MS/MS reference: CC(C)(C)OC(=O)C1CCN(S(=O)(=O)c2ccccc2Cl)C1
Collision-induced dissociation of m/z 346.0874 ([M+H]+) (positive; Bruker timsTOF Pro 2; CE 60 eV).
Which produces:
ProductMz  Relative
   74.015         6
   75.023        40
   87.033         5
  111.000       100
  114.055         8
  165.088         6
CCS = 176.0
